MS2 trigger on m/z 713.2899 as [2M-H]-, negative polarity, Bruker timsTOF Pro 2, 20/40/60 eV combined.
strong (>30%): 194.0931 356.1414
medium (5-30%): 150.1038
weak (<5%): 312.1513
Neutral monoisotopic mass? 357.1489. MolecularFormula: C19H20FN3O3. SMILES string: O=C(O)c1cn[nH]c1C1CCCCN1C(=O)CC=Cc1cccc(F)c1.
